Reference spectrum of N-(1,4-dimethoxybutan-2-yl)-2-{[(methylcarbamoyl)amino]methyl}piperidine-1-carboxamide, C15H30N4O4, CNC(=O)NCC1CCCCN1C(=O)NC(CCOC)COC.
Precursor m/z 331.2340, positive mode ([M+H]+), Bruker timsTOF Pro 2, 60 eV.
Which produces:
tall: 98.097, 141.103 | medium: 81.070, 79.054, 96.081, 82.029, 115.123 | short: 139.087, 77.039, 70.065
CCS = 176.2
